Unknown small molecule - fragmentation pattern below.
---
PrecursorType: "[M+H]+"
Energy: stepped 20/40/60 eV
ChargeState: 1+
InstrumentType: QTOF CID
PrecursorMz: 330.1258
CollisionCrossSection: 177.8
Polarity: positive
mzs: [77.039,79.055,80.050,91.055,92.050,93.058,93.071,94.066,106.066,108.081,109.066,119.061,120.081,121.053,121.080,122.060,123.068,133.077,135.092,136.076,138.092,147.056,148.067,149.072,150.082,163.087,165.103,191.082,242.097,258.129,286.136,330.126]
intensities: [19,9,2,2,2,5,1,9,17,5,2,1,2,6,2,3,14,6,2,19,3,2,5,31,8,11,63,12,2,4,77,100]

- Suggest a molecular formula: C17H16FN3O3
- Substructures: methoxy; benzene ring; pyridine; aryl fluoride
- Known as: 5-(4-fluorophenyl)-3-[(4-methoxy-3,5-dimethylpyridin-2-yl)methyl]-2,3-dihydro-1,3,4-oxadiazol-2-one
- Candidate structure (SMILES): COc1c(C)cnc(Cn2nc(-c3ccc(F)cc3)oc2=O)c1C
